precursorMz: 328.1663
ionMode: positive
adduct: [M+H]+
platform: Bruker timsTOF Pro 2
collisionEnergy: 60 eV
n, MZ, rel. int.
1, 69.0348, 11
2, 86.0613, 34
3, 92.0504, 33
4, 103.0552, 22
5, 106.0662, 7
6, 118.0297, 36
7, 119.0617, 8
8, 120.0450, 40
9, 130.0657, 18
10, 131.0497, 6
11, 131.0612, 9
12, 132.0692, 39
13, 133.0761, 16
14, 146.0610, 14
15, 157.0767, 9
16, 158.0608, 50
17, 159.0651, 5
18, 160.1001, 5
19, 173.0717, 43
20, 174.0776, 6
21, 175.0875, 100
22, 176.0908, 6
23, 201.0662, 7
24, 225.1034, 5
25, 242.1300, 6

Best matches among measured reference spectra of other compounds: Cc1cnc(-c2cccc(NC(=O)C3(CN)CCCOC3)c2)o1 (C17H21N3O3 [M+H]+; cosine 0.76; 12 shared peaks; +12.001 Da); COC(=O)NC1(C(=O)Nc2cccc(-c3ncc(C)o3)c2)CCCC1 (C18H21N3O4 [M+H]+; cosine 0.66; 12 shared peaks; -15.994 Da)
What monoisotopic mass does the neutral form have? 327.1583
What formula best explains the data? C18H21N3O3
Which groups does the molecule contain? amide, benzene ring
Deduced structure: O=C(CCCNC(=O)C1CC1)Nc1cccc(-c2ncc(C)o2)c1
State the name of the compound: 4-(cyclopropylformamido)-N-[3-(5-methyl-1,3-oxazol-2-yl)phenyl]butanamide
